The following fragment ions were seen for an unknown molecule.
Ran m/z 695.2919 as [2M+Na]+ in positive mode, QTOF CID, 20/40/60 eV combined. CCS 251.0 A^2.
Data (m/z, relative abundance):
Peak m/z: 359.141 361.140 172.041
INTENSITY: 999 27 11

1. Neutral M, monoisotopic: 336.1508
2. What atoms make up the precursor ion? C34H48N4NaO6S2+
3. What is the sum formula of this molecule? C17H24N2O3S
4. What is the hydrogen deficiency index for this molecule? 7
5. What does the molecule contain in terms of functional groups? sulfone, urea, benzene ring, pyrrolidine
6. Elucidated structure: CS(=O)(=O)C1CCN(C(=O)NC2CCC(C)c3ccccc32)C1
